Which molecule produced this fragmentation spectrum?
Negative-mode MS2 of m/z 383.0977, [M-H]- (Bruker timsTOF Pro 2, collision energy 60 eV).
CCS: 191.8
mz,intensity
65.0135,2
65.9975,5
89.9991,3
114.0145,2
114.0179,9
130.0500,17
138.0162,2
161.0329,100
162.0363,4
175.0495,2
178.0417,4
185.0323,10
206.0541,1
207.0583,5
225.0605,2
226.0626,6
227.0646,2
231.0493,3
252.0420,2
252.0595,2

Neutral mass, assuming [M-H]-: 383.0977 + 1.0073 = 384.1050 Da.
Mass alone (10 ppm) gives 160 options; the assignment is C16H15F3N4O4, error +1.1 ppm, RDBE 10.
So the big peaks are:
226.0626 C12H8N3O2-, loss of C4H6F3NO2
130.0500 C5H8NO3-, loss of C11H6F3N3O
89.9991 C5NO-, loss of C11H14F3N3O3
65.9975 C3NO-, loss of C13H14F3N3O3
Our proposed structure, Cc1c(C(=O)N2CCOC(C(=O)O)C2)cnn1-c1ccc(C(F)(F)F)cn1, matches the formula C16H15F3N4O4.
